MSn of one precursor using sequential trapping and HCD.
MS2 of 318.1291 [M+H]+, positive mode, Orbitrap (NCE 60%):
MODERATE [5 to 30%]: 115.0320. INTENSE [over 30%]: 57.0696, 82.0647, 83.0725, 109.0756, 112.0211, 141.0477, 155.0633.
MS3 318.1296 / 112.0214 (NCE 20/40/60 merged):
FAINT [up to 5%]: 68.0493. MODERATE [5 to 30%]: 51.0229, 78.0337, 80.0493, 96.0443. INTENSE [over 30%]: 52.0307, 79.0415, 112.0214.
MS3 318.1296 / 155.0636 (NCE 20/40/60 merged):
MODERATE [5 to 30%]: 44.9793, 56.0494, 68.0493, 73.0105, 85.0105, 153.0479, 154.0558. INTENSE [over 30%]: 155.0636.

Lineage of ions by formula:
C13H24N3O2S2+, minus C8H18N2O2S gives C5H6NS+
C13H24N3O2S2+, minus C6H13NO2S gives C7H11N2S+
1. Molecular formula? C13H23N3O2S2
2. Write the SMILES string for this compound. CCCCS(=O)(=O)N1CCC(c2nnc(CC)s2)CC1
